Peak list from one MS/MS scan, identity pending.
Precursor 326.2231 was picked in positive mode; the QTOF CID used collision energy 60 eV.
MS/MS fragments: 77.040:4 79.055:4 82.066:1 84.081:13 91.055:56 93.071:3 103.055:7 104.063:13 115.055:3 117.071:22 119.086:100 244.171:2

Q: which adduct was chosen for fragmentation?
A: [M+H]+
Q: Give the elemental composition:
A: C20H27N3O
Q: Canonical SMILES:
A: CCc1ccc(CCC(=O)N2CCCC2Cn2ccnc2C)cc1
Q: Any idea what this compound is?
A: 3-(4-ethylphenyl)-1-{2-[(2-methyl-1H-imidazol-1-yl)methyl]pyrrolidin-1-yl}propan-1-one
